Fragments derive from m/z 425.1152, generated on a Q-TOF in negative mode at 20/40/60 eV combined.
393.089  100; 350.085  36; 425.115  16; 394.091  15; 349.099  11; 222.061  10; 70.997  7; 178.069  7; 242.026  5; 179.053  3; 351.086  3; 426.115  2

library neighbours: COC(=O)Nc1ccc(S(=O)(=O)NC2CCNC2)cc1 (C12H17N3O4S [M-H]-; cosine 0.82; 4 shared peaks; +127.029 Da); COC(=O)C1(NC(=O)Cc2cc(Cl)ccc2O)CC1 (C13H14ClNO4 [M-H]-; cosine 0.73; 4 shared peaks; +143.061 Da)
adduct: [M-H]-
formula: C20H21F3N2O3S
fragments: 393.089 C19H16F3N2O2S-, 349.099 C18H16F3N2S-
smiles: COC(=O)C1(NC(=O)Cc2csc(-c3ccc(C(F)(F)F)cc3)n2)CCCCC1
name: methyl 1-(2-{2-[4-(trifluoromethyl)phenyl]-1,3-thiazol-4-yl}acetamido)cyclohexane-1-carboxylate
